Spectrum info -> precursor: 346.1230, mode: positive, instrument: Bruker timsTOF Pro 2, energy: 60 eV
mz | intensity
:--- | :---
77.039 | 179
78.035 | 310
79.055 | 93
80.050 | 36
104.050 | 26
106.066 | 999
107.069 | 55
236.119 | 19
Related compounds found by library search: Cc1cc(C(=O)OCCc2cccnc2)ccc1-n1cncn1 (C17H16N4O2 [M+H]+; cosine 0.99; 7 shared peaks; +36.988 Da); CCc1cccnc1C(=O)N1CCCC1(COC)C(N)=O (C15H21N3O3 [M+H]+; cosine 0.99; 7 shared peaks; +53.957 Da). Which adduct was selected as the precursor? [M+H]+. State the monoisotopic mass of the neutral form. 345.1147. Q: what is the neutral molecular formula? C17H19N3O3S. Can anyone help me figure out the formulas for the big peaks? 106.066 C7H8N+; 80.050 C5H6N+; 79.055 C6H7+; 78.035 C5H4N+; 77.039 C6H5+. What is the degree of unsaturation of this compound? 10. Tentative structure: CCc1cccnc1C(=O)Nc1cccc(N2CCCS2(=O)=O)c1.
